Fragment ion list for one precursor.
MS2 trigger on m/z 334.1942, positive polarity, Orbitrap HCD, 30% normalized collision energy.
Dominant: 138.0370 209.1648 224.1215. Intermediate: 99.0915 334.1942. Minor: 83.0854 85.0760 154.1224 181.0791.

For [M+H]+ the neutral molecule weighs 334.1942 - 1.0073 = 333.1869.
Considering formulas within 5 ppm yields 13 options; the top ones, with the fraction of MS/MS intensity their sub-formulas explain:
C8H25F2N9OS -0.5 ppm, 81%
C15H25F2N3O3 +1.6 ppm, 82%
C18H27N3OS -1.7 ppm, 100%
On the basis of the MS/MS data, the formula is C18H27N3OS (-1.7 ppm; 7 rings and double bonds).
Explaining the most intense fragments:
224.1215 C11H18N3S+, loss of C7H10O
209.1648 C12H21N2O+, loss of C6H7NS
154.1224 C9H16NO+, loss of C9H12N2S
138.0370 C7H8NS+, loss of C11H20N2O
99.0915 C5H11N2+, loss of C13H17NOS
Product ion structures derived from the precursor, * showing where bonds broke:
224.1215 *N1CCN(Cc2nc(C3CC3)cs2)CC1
209.1648 *CN1CCN(C(=O)CC2CCCC2)CC1
138.0370 *Cc1nc(C2CC2)cs1
99.0915 *CN1CCN(*)CC1
Correct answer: C1CN(Cc2nc(C3CC3)cs2)CCN1C(=O)CC1CCCC1 with formula C18H27N3OS
